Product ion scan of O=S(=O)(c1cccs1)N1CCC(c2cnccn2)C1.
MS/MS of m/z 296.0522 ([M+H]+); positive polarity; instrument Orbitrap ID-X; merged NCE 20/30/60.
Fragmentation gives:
'55.018','4' '68.049','5'[C4H6N+] '81.044','7'[C4H5N2+] '82.995','3'[C4H3S+] '98.990','16' '107.060','33'[C6H7N2+] '119.060','36'[C7H7N2+] '120.068','3'[C7H8N2+] '121.076','10'[C7H9N2+] '133.076','3'[C8H9N2+] '146.957','18'[C4H3O2S2+] '148.087','45'[C8H10N3+] '149.095','5'[C8H11N3+] '212.049','100'[C8H10N3O2S+] '232.091','3' '296.052','37'[C12H14N3O2S2+]
